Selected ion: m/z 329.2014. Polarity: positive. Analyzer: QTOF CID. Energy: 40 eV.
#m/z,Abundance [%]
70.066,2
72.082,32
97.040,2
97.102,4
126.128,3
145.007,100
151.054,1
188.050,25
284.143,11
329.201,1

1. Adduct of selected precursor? [M+H]+
2. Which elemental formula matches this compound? C15H28N4O2S
3. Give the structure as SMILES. CN(C)CCN(CC1CCCCC1)S(=O)(=O)c1cnn(C)c1
